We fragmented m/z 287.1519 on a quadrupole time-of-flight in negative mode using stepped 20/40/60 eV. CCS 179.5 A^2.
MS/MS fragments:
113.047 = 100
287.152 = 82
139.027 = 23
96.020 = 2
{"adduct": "[M-H]-", "neutral_mass": "288.1586", "formula": "C15H20N4O2", "precursor_ion": "C15H19N4O2-", "smiles": "CC(C)CC(C(=O)NCc1n[nH]c(=O)[nH]1)c1ccccc1"}
